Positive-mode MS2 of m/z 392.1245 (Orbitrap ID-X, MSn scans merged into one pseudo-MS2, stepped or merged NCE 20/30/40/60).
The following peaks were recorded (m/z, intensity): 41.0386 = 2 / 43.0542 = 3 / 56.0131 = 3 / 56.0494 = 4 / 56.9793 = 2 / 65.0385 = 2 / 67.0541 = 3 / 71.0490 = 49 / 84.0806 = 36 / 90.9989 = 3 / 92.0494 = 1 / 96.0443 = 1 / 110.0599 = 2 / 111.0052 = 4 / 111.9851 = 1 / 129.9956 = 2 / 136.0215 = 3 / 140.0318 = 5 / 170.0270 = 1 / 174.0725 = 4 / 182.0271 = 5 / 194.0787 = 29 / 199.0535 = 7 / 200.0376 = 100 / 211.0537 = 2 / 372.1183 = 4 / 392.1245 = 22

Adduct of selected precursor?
[M+H]+
Best-fit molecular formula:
C16H20F3N3O3S
Q: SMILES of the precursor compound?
O=C(NC1CCN(C(=O)CC(F)(F)F)CC1)c1csc(C2CCCO2)n1
